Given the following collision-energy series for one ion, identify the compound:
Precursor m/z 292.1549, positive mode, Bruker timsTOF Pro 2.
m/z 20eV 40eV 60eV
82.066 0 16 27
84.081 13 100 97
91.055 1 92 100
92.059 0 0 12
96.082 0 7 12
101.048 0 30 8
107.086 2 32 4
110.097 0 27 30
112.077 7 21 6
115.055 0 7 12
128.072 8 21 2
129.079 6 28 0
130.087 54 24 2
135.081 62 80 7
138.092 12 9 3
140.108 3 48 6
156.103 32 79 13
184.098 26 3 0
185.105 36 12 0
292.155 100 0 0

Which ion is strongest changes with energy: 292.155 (C16H22NO4+) at the low end, 91.055 (C7H7+) at the high end.
1. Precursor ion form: [M+H]+
2. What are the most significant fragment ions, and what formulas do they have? 185.105 C9H15NO3+, 184.098 C9H14NO3+, 156.103 C8H14NO2+, 140.108 C8H14NO+, 138.092 C8H12NO+, 135.081 C9H11O+, 130.087 C6H12NO2+, 129.079 C6H11NO2+
3. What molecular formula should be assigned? C16H21NO4
4. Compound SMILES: Cc1cccc(OC(C)C(=O)N2CCC(C)(C(=O)O)C2)c1
